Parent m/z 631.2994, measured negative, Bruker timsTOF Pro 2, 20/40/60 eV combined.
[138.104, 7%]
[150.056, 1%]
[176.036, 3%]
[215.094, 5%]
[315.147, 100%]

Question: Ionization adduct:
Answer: [2M-H]-
Question: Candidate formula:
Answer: C16H20N4O3
Question: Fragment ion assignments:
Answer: 315.147 C16H19N4O3-, 215.094 C11H11N4O-, 138.104 C7H12N3-
Question: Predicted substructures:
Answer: carboxylic acid; urea; benzene ring; pyrazole
Question: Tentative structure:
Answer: CC(C)Cn1cc(NC(=O)NCc2ccc(C(=O)O)cc2)cn1
